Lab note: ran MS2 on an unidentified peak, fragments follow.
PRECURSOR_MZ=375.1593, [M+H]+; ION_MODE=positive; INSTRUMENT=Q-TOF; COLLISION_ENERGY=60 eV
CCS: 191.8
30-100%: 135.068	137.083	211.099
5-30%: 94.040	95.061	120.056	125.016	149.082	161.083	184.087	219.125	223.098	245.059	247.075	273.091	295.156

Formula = C19H23ClN4O2
Smiles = Clc1ccccc1C1CN(c2nccc(NC3CCCOC3)n2)CCO1
